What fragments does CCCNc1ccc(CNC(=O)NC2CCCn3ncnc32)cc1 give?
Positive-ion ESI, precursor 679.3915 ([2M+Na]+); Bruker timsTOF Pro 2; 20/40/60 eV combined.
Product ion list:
S (30-100%) at m/z 351.189 [C17H24N6NaO+].
M (5-30%) at m/z 156.139; 204.085 [C7H11N5NaO+].
W (0-5%) at m/z 148.114 [C10H14N+]; 187.121 [C10H16N2Na+].
